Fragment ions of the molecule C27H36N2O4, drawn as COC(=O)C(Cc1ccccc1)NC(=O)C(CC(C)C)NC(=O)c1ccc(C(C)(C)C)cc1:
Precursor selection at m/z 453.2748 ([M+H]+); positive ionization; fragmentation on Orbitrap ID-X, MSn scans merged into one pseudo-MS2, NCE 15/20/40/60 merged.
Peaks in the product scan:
+++ (>30%) at m/z 77.0385 [C6H5+] 91.0541 [C7H7+] 103.0541 [C8H7+] 105.0698 [C8H9+] 117.0698 [C9H9+] 118.0776 [C9H10+] 120.0807 [C8H10N+] 146.0726 [C10H10O+] 161.0961 [C11H13O+].
++ (5-30%) at m/z 51.0229 57.0698 [C4H9+] 79.0541 [C6H7+] 95.0490 [C6H7O+] 115.0541 [C9H7+] 246.1850 [C16H24NO+] 274.1802 [C17H24NO2+].
